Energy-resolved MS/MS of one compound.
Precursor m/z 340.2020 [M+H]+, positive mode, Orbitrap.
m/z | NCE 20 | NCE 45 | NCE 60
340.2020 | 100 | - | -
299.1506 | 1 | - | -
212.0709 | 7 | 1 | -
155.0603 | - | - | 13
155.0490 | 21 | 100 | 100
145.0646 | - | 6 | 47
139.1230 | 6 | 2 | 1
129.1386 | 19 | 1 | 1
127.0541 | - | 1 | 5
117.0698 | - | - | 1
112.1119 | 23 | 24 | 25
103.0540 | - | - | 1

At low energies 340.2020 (C20H26N3O2+) dominates the spectrum; 155.0490 (C11H7O+) does so at high energies.
Question: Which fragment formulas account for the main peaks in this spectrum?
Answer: 155.0490 C11H7O+; 129.1386 C7H17N2+; 112.1119 C7H14N+
Question: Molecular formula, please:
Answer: C20H25N3O2
Question: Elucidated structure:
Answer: CN1CCC(CNC(=O)CNC(=O)c2ccc3ccccc3c2)CC1
